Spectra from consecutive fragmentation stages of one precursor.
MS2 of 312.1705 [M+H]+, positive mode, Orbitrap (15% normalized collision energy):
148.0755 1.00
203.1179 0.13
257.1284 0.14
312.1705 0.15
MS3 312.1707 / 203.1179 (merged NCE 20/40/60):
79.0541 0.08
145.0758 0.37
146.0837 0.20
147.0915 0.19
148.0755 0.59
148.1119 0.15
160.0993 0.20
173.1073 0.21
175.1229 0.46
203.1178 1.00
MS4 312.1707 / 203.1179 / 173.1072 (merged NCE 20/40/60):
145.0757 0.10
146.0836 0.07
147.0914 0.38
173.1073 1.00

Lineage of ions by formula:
C18H22N3O2+, minus C6H7NO gives C12H15N2O+, minus CH2O gives C11H13N2+
- What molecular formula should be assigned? C18H21N3O2
- Suggested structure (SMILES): Cc1cc(OC2CN(C(=O)c3cccc(N(C)C)c3)C2)ccn1
